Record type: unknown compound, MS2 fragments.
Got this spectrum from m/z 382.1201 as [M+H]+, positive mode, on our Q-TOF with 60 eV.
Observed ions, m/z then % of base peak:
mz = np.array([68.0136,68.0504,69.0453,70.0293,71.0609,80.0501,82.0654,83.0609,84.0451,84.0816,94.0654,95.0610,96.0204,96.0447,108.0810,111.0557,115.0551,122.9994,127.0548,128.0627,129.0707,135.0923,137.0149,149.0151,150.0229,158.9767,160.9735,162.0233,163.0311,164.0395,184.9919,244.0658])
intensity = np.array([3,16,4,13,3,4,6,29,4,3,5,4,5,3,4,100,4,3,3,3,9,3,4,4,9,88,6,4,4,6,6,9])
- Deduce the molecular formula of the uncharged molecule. C17H21Cl2N5O
- Assigned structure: NCCn1cc(C(=O)N2CCC(Cc3cc(Cl)ccc3Cl)CC2)nn1
- Can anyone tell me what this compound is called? 2-(4-{4-[(2,5-dichlorophenyl)methyl]piperidine-1-carbonyl}-1H-1,2,3-triazol-1-yl)ethan-1-amine
